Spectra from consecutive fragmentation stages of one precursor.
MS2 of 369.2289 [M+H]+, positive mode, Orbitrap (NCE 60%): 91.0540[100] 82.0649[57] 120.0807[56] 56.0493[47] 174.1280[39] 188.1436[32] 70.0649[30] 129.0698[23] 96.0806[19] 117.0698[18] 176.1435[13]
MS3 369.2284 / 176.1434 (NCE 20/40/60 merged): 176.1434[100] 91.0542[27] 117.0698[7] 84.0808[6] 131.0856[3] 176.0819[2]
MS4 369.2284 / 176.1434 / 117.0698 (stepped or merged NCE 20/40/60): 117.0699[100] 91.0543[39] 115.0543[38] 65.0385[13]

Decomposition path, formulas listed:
C21H29N4O2+, minus C9H11N3O2 gives C12H18N+, minus C3H9N gives C9H9+
Which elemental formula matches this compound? C21H28N4O2
SMILES: O=C(Cn1cc(CC2(O)CCC2)nn1)N1CCC(Cc2ccccc2)CC1
